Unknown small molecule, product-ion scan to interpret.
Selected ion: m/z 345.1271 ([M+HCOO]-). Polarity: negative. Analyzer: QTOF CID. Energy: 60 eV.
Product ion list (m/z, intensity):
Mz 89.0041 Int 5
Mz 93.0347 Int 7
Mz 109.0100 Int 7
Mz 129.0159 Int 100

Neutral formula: C14H18F2N2O3. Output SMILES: O=C(NCCOc1ccc(F)c(F)c1)NCC1CCOC1.
